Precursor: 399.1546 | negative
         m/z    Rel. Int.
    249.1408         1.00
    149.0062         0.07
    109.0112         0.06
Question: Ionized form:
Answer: [M-H]-
Question: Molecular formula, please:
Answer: C22H25FN2O2S
Question: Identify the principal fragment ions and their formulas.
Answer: 249.1408 C14H18FN2O-; 149.0062 C8H5OS-; 109.0112 C6H5S-
Question: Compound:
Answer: N-[(3-FLUOROPHENYL)METHYL]-3-METHYL-1-[2-(PHENYLSULFANYL)ACETYL]PIPERIDINE-3-CARBOXAMIDE
Question: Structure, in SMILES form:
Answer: CC1(C(=O)NCc2cccc(F)c2)CCCN(C(=O)CSc2ccccc2)C1
Question: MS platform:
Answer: Orbitrap ID-X
Question: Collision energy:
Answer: NCE 30
